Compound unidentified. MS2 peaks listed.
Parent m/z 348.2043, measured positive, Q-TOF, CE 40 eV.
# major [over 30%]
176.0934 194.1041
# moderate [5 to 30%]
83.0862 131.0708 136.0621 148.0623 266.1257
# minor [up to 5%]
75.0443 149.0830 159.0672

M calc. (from [M+H]+): 348.2043 - 1.0073 = 347.1970 Da
10 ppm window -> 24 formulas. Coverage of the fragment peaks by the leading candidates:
C15H30N3O4P -1.1 ppm, 100%
C16H30ClN3O3 -1.6 ppm, 100%
C15H22FN9 -3.4 ppm, 99%
C17H25N5O3 +3.7 ppm, 100%
Fragments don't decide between C17H25N5O3 and C15H30N3O4P here. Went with C17H25N5O3 (+3.7 ppm, RDBE 8).
My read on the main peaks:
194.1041 C8H12N5O+, loss of C9H14O2
176.0934 C8H10N5+, loss of C9H16O3
148.0623 C6H6N5+, loss of C11H20O3
136.0621 C5H6N5+, loss of C12H20O3; protonated adenine
131.0708 C6H11O3+, loss of C11H15N5
Give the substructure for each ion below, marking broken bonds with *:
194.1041 *OCCCn1cnc2c(N)ncnc21
176.0934 *CCCn1cnc2c(N)ncnc21
148.0623 *Cn1cnc2c(N)ncnc21
136.0621 *n1cnc2c(N)ncnc21
Identified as c1nc2c(N)ncnc2n1CCCOC(=O)C(C)OC1CCCCC1 (molecular formula C17H25N5O3).
